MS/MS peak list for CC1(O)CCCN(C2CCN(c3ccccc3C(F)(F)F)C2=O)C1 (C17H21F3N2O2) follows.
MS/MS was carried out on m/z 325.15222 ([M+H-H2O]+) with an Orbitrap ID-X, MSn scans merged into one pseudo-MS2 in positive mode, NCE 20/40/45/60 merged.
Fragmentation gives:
m/z: 54.03380,55.05411,67.04155,68.04931,80.04937,81.05719,82.06487,96.08057,97.08829,98.09602,124.11179,127.03516,154.04585,174.05226,188.05047,208.05679,209.06459,237.08335,257.08940,325.15223
intensity: 5,3,12,4,4,3,100,18,85,4,15,5,8,6,3,16,16,13,3,83
